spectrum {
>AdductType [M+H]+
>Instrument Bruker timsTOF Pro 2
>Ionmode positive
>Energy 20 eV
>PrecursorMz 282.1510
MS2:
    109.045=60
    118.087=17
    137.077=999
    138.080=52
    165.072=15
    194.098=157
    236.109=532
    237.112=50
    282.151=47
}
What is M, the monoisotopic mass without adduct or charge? 281.1427. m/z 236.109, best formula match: C13H15FNO2+. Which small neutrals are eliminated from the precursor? C2H6O (ethanol) to 236.109, C4H8O2 (C4H8O2) to 194.098. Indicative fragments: 109.045 = fluorobenzyl. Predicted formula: C15H20FNO3. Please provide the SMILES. CCOC(=O)CCNC(=O)C(C)(C)c1cccc(F)c1. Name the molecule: ethyl 3-[2-(3-fluorophenyl)-2-methylpropanamido]propanoate.
